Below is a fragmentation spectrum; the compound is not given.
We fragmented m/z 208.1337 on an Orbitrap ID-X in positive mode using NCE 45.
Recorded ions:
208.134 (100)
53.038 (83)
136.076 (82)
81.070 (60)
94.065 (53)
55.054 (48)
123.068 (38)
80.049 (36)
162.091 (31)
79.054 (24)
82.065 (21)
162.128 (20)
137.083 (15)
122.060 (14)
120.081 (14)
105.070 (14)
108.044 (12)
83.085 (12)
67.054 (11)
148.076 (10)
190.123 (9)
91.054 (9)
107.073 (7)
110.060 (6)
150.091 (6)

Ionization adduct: [M+H]+. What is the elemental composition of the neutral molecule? C12H17NO2. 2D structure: Cc1cc(C2CCCCC2)n(O)c(=O)c1. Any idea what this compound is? Ciclopirox.
